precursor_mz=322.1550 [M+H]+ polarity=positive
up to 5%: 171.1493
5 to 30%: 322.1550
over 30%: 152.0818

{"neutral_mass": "321.1477", "candidate_formulas": "C19H19N3O2 (0.0 ppm), C11H21ClFN7O (-0.9 ppm), C12H16FN9O (+4.8 ppm); 17 CHNOPSFCl formulas within 5 ppm", "formula": "C19H19N3O2", "smiles": "Cc1cc(C(=O)NCCOc2ccccc2-c2ccccc2)n[nH]1", "instrument": "Orbitrap ID-X", "collision_energy": "15% (normalized)"}
